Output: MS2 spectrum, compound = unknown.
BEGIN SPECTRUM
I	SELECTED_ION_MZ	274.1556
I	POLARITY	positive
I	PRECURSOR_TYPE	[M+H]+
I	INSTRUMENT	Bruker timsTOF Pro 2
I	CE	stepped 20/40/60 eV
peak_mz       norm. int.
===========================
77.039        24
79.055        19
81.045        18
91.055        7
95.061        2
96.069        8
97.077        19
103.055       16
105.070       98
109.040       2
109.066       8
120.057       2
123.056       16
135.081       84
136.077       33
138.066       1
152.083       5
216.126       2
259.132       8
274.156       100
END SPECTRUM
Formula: C15H19N3O2
Smiles: COc1c(C)cccc1CNC(=O)c1cc(C)nn1C
Name: N-[(2-methoxy-3-methylphenyl)methyl]-1,3-dimethyl-1H-pyrazole-5-carboxamide
